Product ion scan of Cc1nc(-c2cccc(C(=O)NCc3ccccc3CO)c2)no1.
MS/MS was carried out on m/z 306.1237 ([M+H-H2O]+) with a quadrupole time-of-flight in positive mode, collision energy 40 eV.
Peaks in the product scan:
|| ProductMz || Int. || Ion ||
|| 187.051 || 100 || C10H7N2O2+ ||
|| 159.056 || 34 || C9H7N2O+ ||
|| 131.060 || 4 || C8H7N2+ ||
|| 118.065 || 4 || C8H8N+ ||
|| 117.045 || 47 || C7H5N2+ ||
|| 90.034 || 12 || C6H4N+ ||
Ion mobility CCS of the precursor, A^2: 174.7
